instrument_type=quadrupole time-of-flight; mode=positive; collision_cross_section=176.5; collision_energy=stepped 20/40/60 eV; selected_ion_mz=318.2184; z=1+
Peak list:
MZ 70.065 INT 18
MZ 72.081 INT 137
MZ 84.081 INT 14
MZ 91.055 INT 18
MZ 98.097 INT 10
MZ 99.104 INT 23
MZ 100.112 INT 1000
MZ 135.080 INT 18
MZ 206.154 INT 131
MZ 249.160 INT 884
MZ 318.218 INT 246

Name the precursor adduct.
[M+H]+
Molecular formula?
C18H27N3O2
Compound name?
N-({2-[2-(diethylamino)ethoxy]phenyl}methyl)-3-methylideneazetidine-1-carboxamide
Structural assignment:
C=C1CN(C(=O)NCc2ccccc2OCCN(CC)CC)C1
